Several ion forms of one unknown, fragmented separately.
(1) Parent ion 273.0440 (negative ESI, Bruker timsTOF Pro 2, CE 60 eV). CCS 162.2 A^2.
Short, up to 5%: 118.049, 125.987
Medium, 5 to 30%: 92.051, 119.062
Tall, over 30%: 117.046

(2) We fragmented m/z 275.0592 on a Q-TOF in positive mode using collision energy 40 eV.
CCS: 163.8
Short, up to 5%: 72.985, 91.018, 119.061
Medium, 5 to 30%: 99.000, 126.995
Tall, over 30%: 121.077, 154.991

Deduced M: 274.0513 from 273.0440 as [M-H]-, 274.0519 from 275.0592 as [M+H]+.
Formula	C14H11ClN2O2
Fragments	from the [M+H]+ precursor, 154.991 C7H4ClO2+; 126.995 C6H4ClO+; 121.077 C7H9N2+; 99.000 C5H4Cl+
Smiles	O=C(c1ccc(O)c(Cl)c1)N1CCc2cnccc21
Name	2-chloro-4-{1H,2H,3H-pyrrolo[3,2-c]pyridine-1-carbonyl}phenol
